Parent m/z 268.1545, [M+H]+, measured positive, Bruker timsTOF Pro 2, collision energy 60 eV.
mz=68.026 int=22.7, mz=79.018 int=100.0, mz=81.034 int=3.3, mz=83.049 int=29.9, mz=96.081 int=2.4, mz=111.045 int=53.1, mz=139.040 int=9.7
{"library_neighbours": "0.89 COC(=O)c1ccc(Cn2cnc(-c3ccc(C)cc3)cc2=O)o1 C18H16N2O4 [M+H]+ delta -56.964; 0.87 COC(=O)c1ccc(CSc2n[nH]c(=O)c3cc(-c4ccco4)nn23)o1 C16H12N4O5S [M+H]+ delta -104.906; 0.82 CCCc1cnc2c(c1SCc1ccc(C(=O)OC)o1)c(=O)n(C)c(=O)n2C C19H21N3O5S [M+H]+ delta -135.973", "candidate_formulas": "C14H21NO4 (+0.6 ppm), C8H22N5O3P (+4.5 ppm), C15H22FNS (+5.7 ppm), C7H18FN7O3 (+6.4 ppm); 12 CHNOPSFCl formulas within 10 ppm", "formula": "C14H21NO4", "fragments": "111.045 C6H7O2+, 83.049 C5H7O+, 79.018 C5H3O+", "rdbe": "5", "groups": "ester; methoxy; tertiary amine; piperidine; furan", "smiles": "c1(CN2CCCC(COC)C2)ccc(C(=O)OC)o1"}
